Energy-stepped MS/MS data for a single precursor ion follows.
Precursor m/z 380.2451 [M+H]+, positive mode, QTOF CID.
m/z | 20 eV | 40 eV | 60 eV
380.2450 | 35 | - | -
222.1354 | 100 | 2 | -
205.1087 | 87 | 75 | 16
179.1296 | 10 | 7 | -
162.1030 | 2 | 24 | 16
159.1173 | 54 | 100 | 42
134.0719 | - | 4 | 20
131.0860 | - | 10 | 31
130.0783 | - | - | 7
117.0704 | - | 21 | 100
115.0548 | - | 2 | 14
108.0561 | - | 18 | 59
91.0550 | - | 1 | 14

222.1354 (C10H16N5O+) is most intense at low collision energy but is overtaken by 117.0704 (C9H9+) at high collision energy.
Q: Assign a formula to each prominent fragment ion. 222.1354 C10H16N5O+, 205.1087 C10H13N4O+, 179.1296 C9H15N4+, 162.1030 C9H12N3+, 159.1173 C12H15+, 134.0719 C7H8N3+, 131.0860 C10H11+, 117.0704 C9H9+
Molecular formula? C22H29N5O
Report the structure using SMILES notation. c12cc(C(C)NC(=O)NC3CCN(c4cccnn4)CC3)ccc1CCCC2
